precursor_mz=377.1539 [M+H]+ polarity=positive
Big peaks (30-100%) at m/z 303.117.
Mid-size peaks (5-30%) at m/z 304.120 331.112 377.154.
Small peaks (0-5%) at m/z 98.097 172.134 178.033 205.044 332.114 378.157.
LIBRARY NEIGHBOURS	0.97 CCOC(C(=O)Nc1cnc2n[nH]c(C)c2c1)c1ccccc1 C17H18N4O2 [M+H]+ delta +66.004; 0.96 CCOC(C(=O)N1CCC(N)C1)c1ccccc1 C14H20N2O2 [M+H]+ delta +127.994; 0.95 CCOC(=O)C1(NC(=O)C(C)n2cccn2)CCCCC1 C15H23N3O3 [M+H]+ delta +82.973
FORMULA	C19H24N2O4S
FRAGMENTS	331.112 C17H19N2O3S+; 303.117 C16H19N2O2S+; 98.097 C6H12N+
NEUTRAL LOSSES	C2H6O (ethanol) to 331.112
SMILES	CCOC(=O)C1(NC(=O)Cc2nc(-c3cccs3)oc2C)CCCCC1
INSTRUMENT	Bruker timsTOF Pro 2
COLLISION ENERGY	20 eV
CCS	190.3
